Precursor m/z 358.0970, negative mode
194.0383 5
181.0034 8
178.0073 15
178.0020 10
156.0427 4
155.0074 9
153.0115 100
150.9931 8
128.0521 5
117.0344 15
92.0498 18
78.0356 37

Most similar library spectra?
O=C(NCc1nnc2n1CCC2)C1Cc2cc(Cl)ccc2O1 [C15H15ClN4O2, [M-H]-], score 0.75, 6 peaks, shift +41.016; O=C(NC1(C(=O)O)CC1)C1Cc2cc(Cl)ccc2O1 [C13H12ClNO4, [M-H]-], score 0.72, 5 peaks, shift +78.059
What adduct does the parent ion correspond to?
[M-H]-
Molecule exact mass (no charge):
359.1037
Formula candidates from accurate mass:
C18H18ClN3O3 (+1.7 ppm), C17H18N3O4P (+2.2 ppm), C16H23ClNO4P (-2.9 ppm), C10H23Cl2N7OS (-5.3 ppm); 91 CHNOPSFCl formulas within 10 ppm
Give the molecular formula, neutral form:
C18H18ClN3O3
What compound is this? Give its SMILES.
C(c1ccncc1)N(C)C(=O)CNC(=O)C1Cc2cc(Cl)ccc2O1
Exam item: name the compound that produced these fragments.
2-[(5-chloro-2,3-dihydro-1-benzofuran-2-yl)formamido]-N-methyl-N-[(pyridin-4-yl)methyl]acetamide
Instrument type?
Bruker timsTOF Pro 2
Energy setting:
60 eV
Collision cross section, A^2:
185.1
